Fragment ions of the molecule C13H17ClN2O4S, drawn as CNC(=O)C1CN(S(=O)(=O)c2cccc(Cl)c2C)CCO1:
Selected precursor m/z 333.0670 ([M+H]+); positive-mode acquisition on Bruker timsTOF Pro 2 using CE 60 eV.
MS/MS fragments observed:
strong (>30%): 89.039 125.016
medium (5-30%): 70.029 82.029 84.045 86.060 96.045 99.000
weak (<5%): 67.042 68.050
CCS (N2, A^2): 168.4
